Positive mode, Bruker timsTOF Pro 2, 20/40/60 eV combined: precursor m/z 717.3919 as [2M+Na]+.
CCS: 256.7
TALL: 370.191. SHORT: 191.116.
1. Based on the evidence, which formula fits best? C19H26FN3O2
2. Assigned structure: CC(Cc1ccccc1F)NC(=O)N1CCCN(C(=O)C2CC2)CC1
3. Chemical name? 4-cyclopropanecarbonyl-N-[1-(2-fluorophenyl)propan-2-yl]-1,4-diazepane-1-carboxamide
